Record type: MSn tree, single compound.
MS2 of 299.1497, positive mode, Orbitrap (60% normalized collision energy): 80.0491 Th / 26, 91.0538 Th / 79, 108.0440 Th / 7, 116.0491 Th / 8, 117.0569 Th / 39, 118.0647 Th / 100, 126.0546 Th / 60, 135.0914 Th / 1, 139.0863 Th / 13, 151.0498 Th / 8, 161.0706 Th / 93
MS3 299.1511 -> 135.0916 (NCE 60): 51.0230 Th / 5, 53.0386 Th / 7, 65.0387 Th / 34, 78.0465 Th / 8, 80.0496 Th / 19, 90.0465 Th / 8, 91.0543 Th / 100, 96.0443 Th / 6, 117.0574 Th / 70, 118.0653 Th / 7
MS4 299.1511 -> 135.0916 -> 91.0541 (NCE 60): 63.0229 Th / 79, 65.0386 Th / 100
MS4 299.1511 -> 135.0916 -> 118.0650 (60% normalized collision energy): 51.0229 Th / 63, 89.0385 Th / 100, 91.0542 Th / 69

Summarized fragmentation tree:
C16H19N4O2+ -(C8H8N2O2)-> C8H11N2+ -(CH4N2)-> C7H7+
C16H19N4O2+ -(C8H8N2O2)-> C8H11N2+ -(H3N)-> C8H8N+
Adduct	[M+H]+
Formula	C16H18N4O2
Smiles	CN(Cc1cccc(=O)[nH]1)C(=O)Nc1cccc(C2CC2)n1
Name	1-(6-cyclopropylpyridin-2-yl)-3-methyl-3-[(6-oxo-1,6-dihydropyridin-2-yl)methyl]urea
